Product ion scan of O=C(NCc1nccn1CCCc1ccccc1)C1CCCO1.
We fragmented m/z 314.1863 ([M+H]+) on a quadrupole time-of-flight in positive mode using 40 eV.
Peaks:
[81.046:13] (C4H5N2+),[91.055:5] (C7H7+),[95.061:11] (C5H7N2+),[130.066:3],[169.077:6],[170.085:8],[171.093:23],[187.124:4] (C12H15N2+),[199.124:100] (C13H15N2+)
